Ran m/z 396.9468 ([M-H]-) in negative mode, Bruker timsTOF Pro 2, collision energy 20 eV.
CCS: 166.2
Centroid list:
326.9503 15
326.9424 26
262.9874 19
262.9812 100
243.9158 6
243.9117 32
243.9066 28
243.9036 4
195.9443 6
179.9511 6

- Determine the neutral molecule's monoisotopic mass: 397.9548
- Any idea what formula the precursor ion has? C12H9BrF3N2O3S-
- Fragment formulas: 326.9424 C9H7BrF3N2OS-, 243.9066 C7H3BrNO2S-
- Interpret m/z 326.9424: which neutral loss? C3H2O2
- Neutral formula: C12H10BrF3N2O3S
- Hydrogen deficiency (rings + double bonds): 7
- 2D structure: N#Cc1cc(Br)cc(S(=O)(=O)N2CCC(O)(C(F)(F)F)C2)c1
